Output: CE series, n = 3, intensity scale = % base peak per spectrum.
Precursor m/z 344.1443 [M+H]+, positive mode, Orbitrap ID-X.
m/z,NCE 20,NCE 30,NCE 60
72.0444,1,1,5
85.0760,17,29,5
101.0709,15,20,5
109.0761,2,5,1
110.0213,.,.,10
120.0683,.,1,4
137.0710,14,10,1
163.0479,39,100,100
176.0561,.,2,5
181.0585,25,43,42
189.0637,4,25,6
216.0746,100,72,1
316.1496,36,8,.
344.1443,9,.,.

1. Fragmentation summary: 316.1496 C12H17F3N7+; 163.0479 C6H6F3N2+; 101.0709 C4H9N2O+; 85.0760 C4H9N2+
2. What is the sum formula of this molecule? C13H16F3N7O
3. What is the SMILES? O=C1CN(Cc2cn(Cc3cc(C(F)(F)F)n(C)n3)nn2)CCN1
